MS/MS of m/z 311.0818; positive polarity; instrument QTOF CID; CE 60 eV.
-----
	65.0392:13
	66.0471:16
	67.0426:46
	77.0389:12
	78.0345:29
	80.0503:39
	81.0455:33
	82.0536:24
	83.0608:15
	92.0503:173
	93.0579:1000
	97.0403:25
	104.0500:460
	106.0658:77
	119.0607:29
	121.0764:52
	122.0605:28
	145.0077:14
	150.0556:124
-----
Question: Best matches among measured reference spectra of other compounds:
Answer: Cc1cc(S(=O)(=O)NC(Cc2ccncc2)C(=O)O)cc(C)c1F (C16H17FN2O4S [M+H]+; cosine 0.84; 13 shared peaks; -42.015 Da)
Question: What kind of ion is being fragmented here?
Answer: [M+H]+
Question: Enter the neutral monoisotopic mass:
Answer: 310.0736
Question: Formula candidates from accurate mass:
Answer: C10H19N2O5PS (-2.3 ppm), C12H14N4O4S (+3.1 ppm), C10H16F2N4OS2 (+3.8 ppm), C11H17Cl2FN4O (-5.9 ppm); 64 CHNOPSFCl formulas within 10 ppm
Question: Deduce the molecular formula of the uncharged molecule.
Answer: C12H14N4O4S
Question: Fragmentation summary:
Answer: 150.0556 C8H8NO2+; 106.0658 C7H8N+; 104.0500 C7H6N+; 93.0579 C6H7N+; 92.0503 C6H6N+
Question: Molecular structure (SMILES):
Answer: c1cc(CC(NS(=O)(=O)c2ccnn2C)C(=O)O)ccn1
